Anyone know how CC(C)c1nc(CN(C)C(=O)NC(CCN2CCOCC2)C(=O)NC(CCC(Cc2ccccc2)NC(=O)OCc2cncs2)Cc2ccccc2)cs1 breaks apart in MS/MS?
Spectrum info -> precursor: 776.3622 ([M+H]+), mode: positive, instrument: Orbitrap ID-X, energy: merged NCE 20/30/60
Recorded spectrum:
70.9946 13
91.0538 21 C7H7+
98.0055 100 C4H4NS+
100.0752 26 C5H10NO+
117.0694 12 C9H9+
127.0498 23
214.1183 11 C9H16N3O3+
606.2732 28 C32H40N5O5S+
